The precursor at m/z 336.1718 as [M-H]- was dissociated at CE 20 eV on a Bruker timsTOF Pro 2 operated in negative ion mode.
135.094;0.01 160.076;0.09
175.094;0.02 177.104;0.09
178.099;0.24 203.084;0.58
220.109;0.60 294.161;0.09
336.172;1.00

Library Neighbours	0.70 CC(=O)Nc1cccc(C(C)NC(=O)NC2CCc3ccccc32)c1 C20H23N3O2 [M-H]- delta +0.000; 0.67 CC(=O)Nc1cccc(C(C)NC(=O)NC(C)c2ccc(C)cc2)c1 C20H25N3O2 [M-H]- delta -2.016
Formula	C20H23N3O2
Fragments	294.161 C18H20N3O-, 220.109 C11H14N3O2-, 203.084 C11H11N2O2-, 178.099 C9H12N3O-, 177.104 C10H13N2O-, 160.076 C10H10NO-
Smiles	C1(NC(=O)NC(C)c2cccc(NC(C)=O)c2)Cc2ccccc2C1
